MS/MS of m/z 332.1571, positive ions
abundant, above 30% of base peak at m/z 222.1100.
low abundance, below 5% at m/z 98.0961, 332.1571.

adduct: [M+H]+
formula: C15H20F3N3O2
groups: amide, piperidine, pyrimidine, trifluoromethyl
smiles: C1CCN(C(=O)CCC(F)(F)F)CC1COc1ncc(C)cn1
instrument: Orbitrap ID-X
collision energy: 15% (normalized)
